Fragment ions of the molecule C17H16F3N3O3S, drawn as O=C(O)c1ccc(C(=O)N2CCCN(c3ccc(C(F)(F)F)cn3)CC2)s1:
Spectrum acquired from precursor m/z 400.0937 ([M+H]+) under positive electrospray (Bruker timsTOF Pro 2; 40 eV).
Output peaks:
{110.9904, 86} {154.9803, 1000} {203.0801, 53} {212.0379, 56} {246.1206, 31}
{380.0869, 28}
Collision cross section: 181.9
